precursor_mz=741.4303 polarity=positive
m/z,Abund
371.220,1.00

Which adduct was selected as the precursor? [2M+H]+
Determine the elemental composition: C19H26N6O2
State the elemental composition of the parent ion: C38H53N12O4+
Key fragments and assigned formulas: 371.220 C19H27N6O2+
Which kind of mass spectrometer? Bruker timsTOF Pro 2
Energy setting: 20 eV
Collision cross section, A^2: 271.5
